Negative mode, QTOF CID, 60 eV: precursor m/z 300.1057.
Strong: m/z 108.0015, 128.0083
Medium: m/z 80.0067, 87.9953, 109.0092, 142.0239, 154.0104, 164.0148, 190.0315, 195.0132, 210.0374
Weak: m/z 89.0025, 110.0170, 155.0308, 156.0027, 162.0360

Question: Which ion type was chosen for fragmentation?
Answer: [M-H]-
Question: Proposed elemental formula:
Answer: C14H17F2NO4
Question: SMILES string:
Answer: COCCC1COCCN1C(=O)c1ccc(O)c(F)c1F
